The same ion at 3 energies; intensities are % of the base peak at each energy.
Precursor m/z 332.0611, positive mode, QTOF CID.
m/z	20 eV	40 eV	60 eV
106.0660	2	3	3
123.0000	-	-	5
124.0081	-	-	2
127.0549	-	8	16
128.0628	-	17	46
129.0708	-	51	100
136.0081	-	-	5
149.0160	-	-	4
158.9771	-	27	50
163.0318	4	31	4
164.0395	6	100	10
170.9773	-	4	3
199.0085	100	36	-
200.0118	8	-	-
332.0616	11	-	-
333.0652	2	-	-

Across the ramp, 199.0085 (C10H9Cl2+) is the base peak at the low end and 129.0708 (C10H9+) at the high end.
Q: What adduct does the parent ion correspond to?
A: [M+H-NH3]+
Q: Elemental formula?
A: C18H18Cl2N2O
Q: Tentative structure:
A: NCc1ccc(NC(=O)C2(c3c(Cl)cccc3Cl)CCC2)cc1
